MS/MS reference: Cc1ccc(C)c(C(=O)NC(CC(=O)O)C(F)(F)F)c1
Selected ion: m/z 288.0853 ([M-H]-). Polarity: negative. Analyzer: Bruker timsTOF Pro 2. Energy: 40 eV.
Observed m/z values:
68.997 (0.084)
95.012 (0.087)
130.066 (1.000)
144.056 (0.052)
147.079 (0.024)
148.076 (0.930)
156.081 (0.301)
158.059 (0.054)
182.072 (0.023)
184.076 (0.323)
204.082 (0.048)
204.087 (0.037)
CCS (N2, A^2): 163.2
